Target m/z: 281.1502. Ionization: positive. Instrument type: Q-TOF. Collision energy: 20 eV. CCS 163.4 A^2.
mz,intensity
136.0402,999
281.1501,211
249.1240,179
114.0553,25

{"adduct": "[M+H]+", "formula": "C14H20N2O4", "groups": "amide, methoxy, pyridine, morpholine", "smiles": "COCCC1COCCN1C(=O)c1ccc(OC)nc1"}
